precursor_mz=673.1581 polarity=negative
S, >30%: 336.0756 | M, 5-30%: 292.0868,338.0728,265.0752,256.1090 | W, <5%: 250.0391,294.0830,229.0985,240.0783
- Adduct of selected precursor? [2M-H]-
- Mass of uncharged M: 337.0829
- Formula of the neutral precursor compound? C15H16ClN3O4
- Precursor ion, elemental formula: C30H31Cl2N6O8-
- Annotated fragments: 336.0756 C15H15ClN3O4-; 256.1090 C14H14N3O2-; 250.0391 C11H9ClN3O2-
- Structure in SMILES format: COc1cc(C(=O)Nc2cnn(C(C)(C)C(=O)O)c2)ccc1Cl
- Instrument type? Bruker timsTOF Pro 2
- CE: 20/40/60 eV combined
- Collision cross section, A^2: 249.2
